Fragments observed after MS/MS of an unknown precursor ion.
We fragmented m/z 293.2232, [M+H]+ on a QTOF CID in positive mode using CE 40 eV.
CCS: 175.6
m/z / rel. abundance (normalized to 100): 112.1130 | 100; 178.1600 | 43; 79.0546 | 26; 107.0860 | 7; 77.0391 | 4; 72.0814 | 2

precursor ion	C17H29N2O2+
diagnostic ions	72.0814 = valine immonium
formula	C17H28N2O2
smiles	CC(C)C(NCC1CC2C=CC1C2)C(=O)N1CCOCC1
name	2-[({bicyclo[2.2.1]hept-5-en-2-yl}methyl)amino]-3-methyl-1-(morpholin-4-yl)butan-1-one
